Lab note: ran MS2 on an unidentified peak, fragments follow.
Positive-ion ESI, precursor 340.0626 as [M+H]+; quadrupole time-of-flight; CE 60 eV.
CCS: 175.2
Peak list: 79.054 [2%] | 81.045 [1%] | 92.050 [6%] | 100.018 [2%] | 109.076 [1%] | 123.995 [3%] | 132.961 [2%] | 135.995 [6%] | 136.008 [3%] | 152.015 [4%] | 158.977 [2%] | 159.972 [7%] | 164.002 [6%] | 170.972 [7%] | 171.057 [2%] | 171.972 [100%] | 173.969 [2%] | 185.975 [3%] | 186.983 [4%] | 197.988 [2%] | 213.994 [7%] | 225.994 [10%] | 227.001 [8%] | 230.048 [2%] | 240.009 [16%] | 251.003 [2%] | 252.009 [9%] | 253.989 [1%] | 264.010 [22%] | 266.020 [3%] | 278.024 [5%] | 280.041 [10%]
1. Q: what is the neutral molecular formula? C15H15Cl2N3O2
2. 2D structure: COC(=O)C1CCc2nnc(-c3ccc(Cl)cc3Cl)n2CC1
